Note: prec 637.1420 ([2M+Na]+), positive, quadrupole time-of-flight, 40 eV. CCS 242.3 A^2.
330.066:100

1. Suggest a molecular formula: C14H11F2N3O3
2. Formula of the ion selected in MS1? C28H22F4N6NaO6+
3. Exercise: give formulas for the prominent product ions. 330.066 C14H11F2N3NaO3+
